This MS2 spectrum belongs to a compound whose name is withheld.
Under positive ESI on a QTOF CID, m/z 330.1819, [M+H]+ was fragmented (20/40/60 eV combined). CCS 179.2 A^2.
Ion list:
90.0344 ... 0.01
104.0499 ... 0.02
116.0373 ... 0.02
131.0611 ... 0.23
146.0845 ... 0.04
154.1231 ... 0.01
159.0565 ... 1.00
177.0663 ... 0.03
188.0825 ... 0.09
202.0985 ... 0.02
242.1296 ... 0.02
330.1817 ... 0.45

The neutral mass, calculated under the [M+H]+ assumption, is 330.1819 - 1.0073 = 329.1746 Da.
Considering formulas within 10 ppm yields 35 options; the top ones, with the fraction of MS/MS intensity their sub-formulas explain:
C9H25FN7O3P +1.7 ppm, 79%
C18H23N3O3 +2.1 ppm, 100%
C14H27F3NO2P +4.5 ppm, 79%
The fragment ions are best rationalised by C18H23N3O3 (delta +2.1 ppm, RDBE 9).
Main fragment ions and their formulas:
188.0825 C10H10N3O+, loss of C8H14O2
159.0565 C9H7N2O+, loss of C9H17NO2
131.0611 C8H7N2+, loss of C10H17NO3
Which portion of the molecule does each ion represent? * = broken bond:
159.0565 *C(=O)c1ccc2c(c1)ncn2C
131.0611 *c1ccc2c(c1)ncn2C
Conclusion: 2-methyl-2-[1-(1-methyl-1H-1,3-benzodiazole-5-carbonyl)piperidin-3-yl]propanoic acid, C18H23N3O3, Cn1cnc2cc(C(=O)N3CCCC(C(C)(C)C(=O)O)C3)ccc21.
